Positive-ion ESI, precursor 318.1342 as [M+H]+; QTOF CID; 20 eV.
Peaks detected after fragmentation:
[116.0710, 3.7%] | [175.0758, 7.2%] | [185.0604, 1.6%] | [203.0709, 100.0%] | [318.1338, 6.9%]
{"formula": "C17H19NO5", "smiles": "O=C(O)C1CCCN1C(=O)C1CC1c1ccc2c(c1)OCCO2", "name": "(2R)-1-[2-(2,3-dihydro-1,4-benzodioxin-6-yl)cyclopropanecarbonyl]pyrrolidine-2-carboxylic acid"}
